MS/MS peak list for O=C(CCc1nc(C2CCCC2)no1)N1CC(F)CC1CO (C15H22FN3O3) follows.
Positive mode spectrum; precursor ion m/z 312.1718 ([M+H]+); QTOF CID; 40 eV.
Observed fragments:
Peak m/z, Intensity
294.1622, 4
202.0883, 8
174.0934, 5
165.0662, 37
156.0822, 100
138.0552, 11
137.0714, 37
125.0350, 15
120.0824, 25
111.0922, 7
102.0719, 64
100.0397, 22
94.0655, 10
84.0452, 5
83.0609, 14
83.0499, 8
82.0657, 15
82.0293, 3
72.0449, 4
69.0704, 3
Ion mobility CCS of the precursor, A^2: 175.6
